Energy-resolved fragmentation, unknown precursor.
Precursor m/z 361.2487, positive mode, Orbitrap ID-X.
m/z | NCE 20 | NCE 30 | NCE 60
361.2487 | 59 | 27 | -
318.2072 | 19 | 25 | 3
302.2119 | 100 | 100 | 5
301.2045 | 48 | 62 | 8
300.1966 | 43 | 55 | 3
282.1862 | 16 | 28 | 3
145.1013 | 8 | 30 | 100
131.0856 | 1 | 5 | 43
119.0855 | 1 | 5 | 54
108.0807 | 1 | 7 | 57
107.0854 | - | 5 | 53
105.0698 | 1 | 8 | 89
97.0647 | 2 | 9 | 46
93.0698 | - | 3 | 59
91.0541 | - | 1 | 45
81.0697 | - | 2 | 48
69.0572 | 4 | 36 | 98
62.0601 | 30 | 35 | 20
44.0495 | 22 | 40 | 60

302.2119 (C19H28NO2+) dominates at low energy and 145.1013 (C11H13+) at high energy.
Adduct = [M+H]+
Fragments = 318.2072 C19H28NO3+; 302.2119 C19H28NO2+; 301.2045 C19H27NO2+; 300.1966 C19H26NO2+; 282.1862 C19H24NO+; 145.1013 C11H13+; 131.0856 C10H11+; 119.0855 C9H11+
Formula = C21H32N2O3
Smiles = CC12CCC3C(CC(=O)C4CC(=NOCCN)CCC43C)C1CCC2=O
Name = Istaroxime
